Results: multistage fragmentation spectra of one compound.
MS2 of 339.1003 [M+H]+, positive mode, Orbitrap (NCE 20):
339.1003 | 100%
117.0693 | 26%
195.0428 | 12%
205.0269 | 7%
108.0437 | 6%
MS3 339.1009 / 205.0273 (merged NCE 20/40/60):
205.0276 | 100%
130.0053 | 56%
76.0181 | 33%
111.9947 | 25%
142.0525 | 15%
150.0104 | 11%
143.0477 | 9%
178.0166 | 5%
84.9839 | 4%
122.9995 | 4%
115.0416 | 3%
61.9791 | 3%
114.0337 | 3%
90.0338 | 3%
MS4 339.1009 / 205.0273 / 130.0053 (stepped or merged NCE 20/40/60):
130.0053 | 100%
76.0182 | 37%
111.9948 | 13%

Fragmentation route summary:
C18H16ClN4O+, minus C9H10O gives C9H6ClN4+
FORMULA	C18H15ClN4O
SMILES	O=C(Nc1ccn(-c2ncccc2Cl)n1)C1CCc2ccccc21
